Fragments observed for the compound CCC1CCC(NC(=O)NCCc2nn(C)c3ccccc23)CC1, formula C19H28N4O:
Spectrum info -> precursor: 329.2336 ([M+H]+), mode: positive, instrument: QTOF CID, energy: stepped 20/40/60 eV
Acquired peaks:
strong (>30%): 159.0930 176.1193 202.0985
medium (5-30%): 119.0612 144.0692 329.2345
weak (<5%): 92.0505 117.0583 128.1441
